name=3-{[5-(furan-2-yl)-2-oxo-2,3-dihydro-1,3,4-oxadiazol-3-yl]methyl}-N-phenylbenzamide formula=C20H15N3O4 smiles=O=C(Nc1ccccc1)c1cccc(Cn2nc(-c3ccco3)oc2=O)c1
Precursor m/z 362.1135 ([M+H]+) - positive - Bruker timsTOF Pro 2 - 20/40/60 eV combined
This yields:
DOMINANT [30-100%]	269.0565	210.0923
INTERMEDIATE [5-30%]	362.1145	195.0683	192.0814	169.0653	165.0702	141.0707	118.0421	115.0550	90.0472
CCS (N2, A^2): 188.4
